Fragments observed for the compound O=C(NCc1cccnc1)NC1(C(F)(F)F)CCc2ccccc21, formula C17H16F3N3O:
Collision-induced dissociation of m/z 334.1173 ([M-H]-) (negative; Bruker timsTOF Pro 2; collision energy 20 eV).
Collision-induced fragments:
peak 68.9965 / 3.0 | peak 105.0459 / 20.9 | peak 130.0654 / 40.1 | peak 133.0405 / 50.2 | peak 150.0660 / 2.7 | peak 264.1145 / 100.0 | peak 334.1171 / 46.4
Ion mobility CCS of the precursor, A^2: 172.5
